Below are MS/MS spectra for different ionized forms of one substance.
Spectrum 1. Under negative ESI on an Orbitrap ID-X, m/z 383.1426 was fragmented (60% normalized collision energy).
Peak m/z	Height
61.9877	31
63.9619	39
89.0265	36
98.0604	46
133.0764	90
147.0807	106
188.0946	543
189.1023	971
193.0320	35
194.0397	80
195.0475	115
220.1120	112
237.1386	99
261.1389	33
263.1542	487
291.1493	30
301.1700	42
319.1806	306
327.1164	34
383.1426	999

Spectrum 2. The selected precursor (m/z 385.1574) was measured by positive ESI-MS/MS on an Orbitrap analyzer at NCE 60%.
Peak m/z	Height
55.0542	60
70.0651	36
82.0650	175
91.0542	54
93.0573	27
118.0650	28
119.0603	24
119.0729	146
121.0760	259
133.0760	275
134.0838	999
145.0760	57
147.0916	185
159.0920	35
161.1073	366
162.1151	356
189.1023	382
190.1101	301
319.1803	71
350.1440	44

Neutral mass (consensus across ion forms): 384.1499 from 383.1426 as [M-H]-, 384.1501 from 385.1574 as [M+H]+
FORMULA	C21H24N2O3S
FRAGMENTS	from the [M-H]- precursor, 195.0475 C10H11O2S-, 194.0397 C10H10O2S-, 189.1023 C11H13N2O-, 188.0946 C11H12N2O-, 133.0764 C8H9N2-
SMILES	O=C1CCCCN1c1cccc(NS(=O)(=O)c2ccc3c(c2)CCCC3)c1
